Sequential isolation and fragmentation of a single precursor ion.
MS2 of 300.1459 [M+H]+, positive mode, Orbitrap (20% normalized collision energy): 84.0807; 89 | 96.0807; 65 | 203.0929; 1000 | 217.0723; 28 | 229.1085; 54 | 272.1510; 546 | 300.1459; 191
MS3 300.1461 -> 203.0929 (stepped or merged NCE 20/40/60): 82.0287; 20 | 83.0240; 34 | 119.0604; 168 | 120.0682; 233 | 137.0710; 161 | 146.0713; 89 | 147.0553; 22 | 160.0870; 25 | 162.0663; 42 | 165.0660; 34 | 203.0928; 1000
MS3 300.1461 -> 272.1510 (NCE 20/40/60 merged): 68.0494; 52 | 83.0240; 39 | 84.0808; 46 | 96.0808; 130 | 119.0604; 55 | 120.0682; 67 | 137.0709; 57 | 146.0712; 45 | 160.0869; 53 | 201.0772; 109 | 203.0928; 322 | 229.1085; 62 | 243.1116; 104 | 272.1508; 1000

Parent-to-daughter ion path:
C15H18N5O2+ -(C5H7NO)-> C10H11N4O+
C15H18N5O2+ -(CO)-> C14H18N5O+
{"formula": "C15H17N5O2", "smiles": "c1nc(N2CCN(C3CC3)C(=O)C2)ccc1-c1nc(C)no1"}
